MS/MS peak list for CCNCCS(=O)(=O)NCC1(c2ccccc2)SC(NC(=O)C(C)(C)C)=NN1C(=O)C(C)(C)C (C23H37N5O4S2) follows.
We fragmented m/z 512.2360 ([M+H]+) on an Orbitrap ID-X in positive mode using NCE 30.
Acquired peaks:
[57.0700,0.795]
[133.0762,0.243]
[136.0429,0.043]
[138.0585,0.119]
[156.1385,0.067]
[159.0920,0.051]
[161.0729,0.240]
[187.1234,0.071]
[188.1312,0.032]
[190.0438,0.062]
[192.0594,0.050]
[220.1007,1.000]
[245.1325,0.110]
[257.1404,0.032]
[258.1482,0.095]
[259.1560,0.068]
[268.1121,0.083]
[274.1016,0.073]
[291.1281,0.055]
[376.1933,0.057]
